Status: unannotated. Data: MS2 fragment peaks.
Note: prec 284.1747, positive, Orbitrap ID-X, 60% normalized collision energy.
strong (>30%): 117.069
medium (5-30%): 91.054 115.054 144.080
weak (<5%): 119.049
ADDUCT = [M+H]+
NEUTRAL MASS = 283.1685
FORMULA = C17H21N3O
RDBE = 9
SMILES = Cc1ccc(-c2nc(CN3CC4CNCC4C3)co2)cc1
